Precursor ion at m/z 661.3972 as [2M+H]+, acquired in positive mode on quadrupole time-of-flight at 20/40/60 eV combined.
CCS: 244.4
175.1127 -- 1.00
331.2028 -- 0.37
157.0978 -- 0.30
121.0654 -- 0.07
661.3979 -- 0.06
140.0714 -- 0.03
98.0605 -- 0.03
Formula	C19H26N2O3
Fragments	331.2028 C19H27N2O3+, 175.1127 C12H15O+, 157.0978 C7H13N2O2+
Smiles	COc1ccc(C2(NC(=O)CC3CCCC(=O)N3)CCCC2)cc1
